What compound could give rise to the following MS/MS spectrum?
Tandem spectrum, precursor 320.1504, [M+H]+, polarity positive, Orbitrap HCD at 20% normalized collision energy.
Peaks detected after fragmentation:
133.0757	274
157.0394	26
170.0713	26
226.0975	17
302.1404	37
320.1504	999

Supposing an [M+H]+ ion, M works out to 320.1504 - 1.0073 = 319.1431 Da.
Accurate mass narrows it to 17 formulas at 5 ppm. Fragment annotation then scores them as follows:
C18H17N5O -0.6 ppm, 100%
C10H21N7O3S +1.5 ppm, 86%
C15H18FN5O2 -4.2 ppm, 100%
Candidate C18H17N5O preferred (-0.6 ppm, RDBE 13); candidates such as C15H18FN5O2 achieve the same coverage only with more heteroatom kinds.
MS2 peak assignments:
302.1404 C18H16N5+, loss of water (H2O)
133.0757 C8H9N2+, loss of C10H9N3O
Substructure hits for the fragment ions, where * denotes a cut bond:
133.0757 *C1CN(c2ccccn2)C1
Conclusion: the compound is CN(C(=O)c1ccc2nccnc2c1)C1CN(c2ccccn2)C1, formula C18H17N5O.
